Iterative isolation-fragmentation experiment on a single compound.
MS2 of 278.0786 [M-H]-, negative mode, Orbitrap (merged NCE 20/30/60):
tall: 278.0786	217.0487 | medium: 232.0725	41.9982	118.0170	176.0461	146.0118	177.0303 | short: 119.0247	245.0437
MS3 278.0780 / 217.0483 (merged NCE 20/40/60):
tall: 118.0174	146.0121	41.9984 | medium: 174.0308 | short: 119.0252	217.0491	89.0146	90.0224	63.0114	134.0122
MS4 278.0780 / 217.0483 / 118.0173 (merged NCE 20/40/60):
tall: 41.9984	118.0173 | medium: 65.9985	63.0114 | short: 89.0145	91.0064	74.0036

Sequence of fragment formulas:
C12H12N3O5-, minus C2H5O2 gives C10H7N3O3-, minus C4H5NO2 gives C6H2N2O-
formula	C12H13N3O5
smiles	Cc1noc2ncc(C(=O)NCC(C)(O)C(=O)O)cc12
